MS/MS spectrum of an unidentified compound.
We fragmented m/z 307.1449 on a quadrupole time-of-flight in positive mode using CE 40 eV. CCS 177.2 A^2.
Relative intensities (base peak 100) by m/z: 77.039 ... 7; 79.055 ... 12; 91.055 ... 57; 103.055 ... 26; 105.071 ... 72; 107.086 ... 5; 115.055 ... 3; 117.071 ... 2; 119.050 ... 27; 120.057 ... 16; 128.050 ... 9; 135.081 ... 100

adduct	[M+H]+
neutral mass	306.1368
precursor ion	C19H19N2O2+
fragments	135.081 C9H11O+; 119.050 C8H7O+; 105.071 C8H9+; 103.055 C8H7+; 91.055 C7H7+
diagnostic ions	91.055 = benzyl/tropylium; 77.039 = phenyl
formula	C19H18N2O2
rdbe	12
groups	amide, methoxy, benzene ring, pyridine
name	N-{[4-(methoxymethyl)phenyl]methyl}isoquinoline-1-carboxamide
smiles	COCc1ccc(CNC(=O)c2nccc3ccccc23)cc1
